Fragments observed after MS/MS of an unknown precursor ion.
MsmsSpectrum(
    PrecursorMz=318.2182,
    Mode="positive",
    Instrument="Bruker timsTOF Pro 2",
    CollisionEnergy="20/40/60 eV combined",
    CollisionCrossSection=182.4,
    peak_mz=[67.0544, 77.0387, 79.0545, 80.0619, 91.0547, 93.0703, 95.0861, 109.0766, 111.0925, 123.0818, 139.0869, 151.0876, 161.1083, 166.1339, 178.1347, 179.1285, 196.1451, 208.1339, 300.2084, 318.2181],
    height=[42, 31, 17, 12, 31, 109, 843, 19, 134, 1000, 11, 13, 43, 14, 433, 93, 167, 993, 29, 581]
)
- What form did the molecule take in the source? [M+H]+
- Molecular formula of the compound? C18H27N3O2
- SMILES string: Cc1nn(C)c(C)c1C1OCCC1NC(=O)C1=CCCCCC1
